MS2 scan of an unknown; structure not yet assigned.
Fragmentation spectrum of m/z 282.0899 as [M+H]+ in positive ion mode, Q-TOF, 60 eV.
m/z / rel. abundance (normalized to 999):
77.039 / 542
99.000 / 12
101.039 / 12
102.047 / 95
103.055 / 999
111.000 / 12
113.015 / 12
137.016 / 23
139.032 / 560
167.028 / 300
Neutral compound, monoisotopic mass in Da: 281.0819. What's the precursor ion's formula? C14H17ClNO3+. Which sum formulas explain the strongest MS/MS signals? 167.028 C9H8ClO+, 139.032 C8H8Cl+, 103.055 C8H7+, 102.047 C8H6+, 77.039 C6H5+. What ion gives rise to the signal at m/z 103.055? C8H7+. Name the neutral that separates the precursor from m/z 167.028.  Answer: C5H9NO2. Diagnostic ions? 77.039 = phenyl. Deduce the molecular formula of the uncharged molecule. C14H16ClNO3. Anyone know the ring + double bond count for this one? 7. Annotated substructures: carboxylic acid, amide, benzene ring, aryl chloride. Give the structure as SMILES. Cc1cc(Cl)c(C(=O)NC2CC(C(=O)O)C2)cc1C.
